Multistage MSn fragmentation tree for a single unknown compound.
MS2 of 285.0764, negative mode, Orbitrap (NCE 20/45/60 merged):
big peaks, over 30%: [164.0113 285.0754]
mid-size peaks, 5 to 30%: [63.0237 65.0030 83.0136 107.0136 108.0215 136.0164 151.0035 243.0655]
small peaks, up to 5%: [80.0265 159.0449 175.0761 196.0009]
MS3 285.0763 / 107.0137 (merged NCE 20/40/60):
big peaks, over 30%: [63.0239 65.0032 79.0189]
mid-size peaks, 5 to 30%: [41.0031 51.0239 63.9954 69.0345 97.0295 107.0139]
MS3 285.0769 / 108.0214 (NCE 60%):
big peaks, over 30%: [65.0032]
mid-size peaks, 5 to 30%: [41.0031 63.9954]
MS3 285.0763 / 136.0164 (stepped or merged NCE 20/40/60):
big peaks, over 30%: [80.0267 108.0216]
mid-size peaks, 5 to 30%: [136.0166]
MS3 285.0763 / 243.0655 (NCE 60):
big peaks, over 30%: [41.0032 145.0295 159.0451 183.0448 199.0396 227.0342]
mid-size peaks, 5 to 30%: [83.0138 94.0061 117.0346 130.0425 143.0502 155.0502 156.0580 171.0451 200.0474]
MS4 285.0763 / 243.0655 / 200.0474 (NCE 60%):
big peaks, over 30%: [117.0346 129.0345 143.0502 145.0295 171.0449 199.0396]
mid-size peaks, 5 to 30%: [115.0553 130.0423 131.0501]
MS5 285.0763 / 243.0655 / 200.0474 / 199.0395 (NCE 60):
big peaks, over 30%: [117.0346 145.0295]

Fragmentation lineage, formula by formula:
C16H13O5-, minus C10H10O3 gives C6H3O2-
C16H13O5-, minus C10H9O3 gives C6H4O2-
C16H13O5-, minus C9H9O2 gives C7H4O3-
C16H13O5-, minus C2H2O gives C14H11O4-, minus C2H3O gives C12H8O3-, minus H gives C12H7O3-
{"adduct": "[M-H]-", "formula": "C16H14O5", "class": "Phenylpropanoids and polyketides > Flavonoids > O-methylated flavonoids", "np_class": "Shikimates and Phenylpropanoids / Flavonoids", "smiles": "COc1ccc(C2CC(=O)c3c(O)cc(O)cc3O2)cc1", "name": "Isosakuranetin"}
